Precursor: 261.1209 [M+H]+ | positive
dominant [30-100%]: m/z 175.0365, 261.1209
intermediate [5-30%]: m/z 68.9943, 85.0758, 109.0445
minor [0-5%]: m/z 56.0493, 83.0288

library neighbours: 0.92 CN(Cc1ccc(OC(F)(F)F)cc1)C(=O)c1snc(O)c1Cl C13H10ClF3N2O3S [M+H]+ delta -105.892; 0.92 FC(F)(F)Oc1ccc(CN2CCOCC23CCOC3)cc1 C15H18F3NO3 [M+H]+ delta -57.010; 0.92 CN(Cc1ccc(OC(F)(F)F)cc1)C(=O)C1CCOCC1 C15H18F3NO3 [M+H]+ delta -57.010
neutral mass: 260.1136
formula: C12H15F3N2O
fragments: 175.0365 C8H6F3O+, 85.0758 C4H9N2+, 68.9943 CF3+, 56.0493 C3H6N+
smiles: FC(F)(F)Oc1ccc(CN2CCNCC2)cc1
instrument: Orbitrap ID-X
collision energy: merged NCE 15/20/30/60
